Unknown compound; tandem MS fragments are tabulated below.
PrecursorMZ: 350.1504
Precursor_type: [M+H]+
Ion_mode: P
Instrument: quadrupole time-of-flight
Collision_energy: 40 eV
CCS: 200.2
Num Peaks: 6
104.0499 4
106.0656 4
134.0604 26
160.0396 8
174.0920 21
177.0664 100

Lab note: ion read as [M+H]+, so M = 350.1504 - 1.0073 = 349.1431 Da.
Candidates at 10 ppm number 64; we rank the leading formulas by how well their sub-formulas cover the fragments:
C20H19N3O3 +1.4 ppm, 100%
C17H20FN3O4 -1.9 ppm, 100%
C15H20ClN7O +3.8 ppm, 100%
C14H20N7O2P +4.3 ppm, 100%
C13H16FN9O2 +5.8 ppm, 100%
Coverage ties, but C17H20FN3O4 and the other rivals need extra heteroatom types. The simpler C20H19N3O3 is right (+1.4 ppm; RDBE 13).
Fragment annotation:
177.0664 C9H9N2O2+, loss of C11H11NO
174.0920 C11H12NO+, loss of C9H8N2O2
160.0396 C9H6NO2+, loss of C11H14N2O
134.0604 C8H8NO+, loss of C12H12N2O2
106.0656 C7H8N+, loss of C13H12N2O3
104.0499 C7H6N+, loss of C13H14N2O3
Bond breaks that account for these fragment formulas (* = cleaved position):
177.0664 *NC(=O)c1cc2nc(C)ccc2o1
174.0920 *C(C)c1ccc2c(c1)CCC(=O)N2
160.0396 *C(=O)c1cc2nc(C)ccc2o1
134.0604 *c1cc2nc(C)ccc2o1
Identified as 5-methyl-N-[1-(2-oxo-1,2,3,4-tetrahydroquinolin-6-yl)ethyl]furo[3,2-b]pyridine-2-carboxamide (C20H19N3O3); SMILES: Cc1ccc2oc(C(=O)NC(C)c3ccc4c(c3)CCC(=O)N4)cc2n1
